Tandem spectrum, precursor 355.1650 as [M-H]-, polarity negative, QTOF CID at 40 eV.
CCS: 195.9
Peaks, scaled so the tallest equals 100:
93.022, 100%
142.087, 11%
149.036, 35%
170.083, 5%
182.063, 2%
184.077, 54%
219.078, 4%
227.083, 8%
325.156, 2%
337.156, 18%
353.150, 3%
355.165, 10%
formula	C20H24N2O4
smiles	O=C(NCC1(CCO)CCOC1)c1ccnc(OCc2ccccc2)c1
